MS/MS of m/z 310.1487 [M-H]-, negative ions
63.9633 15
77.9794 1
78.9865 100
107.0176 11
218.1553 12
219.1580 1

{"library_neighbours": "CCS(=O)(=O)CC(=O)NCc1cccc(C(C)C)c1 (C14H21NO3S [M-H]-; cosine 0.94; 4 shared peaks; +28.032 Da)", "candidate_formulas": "C16H25NO3S (+1.5 ppm), C16H23ClFN3 (-1.5 ppm), C13H26FNO4S (-2.2 ppm), C10H26N5O2PS (+4.8 ppm), C12H25NO8 (-6.6 ppm); 24 CHNOPSFCl formulas within 10 ppm", "formula": "C16H25NO3S", "smiles": "CCS(=O)(=O)CC(=O)NCCCc1ccc(C(C)C)cc1", "instrument": "Bruker timsTOF Pro 2", "collision_energy": "40 eV", "ccs": "186.3"}
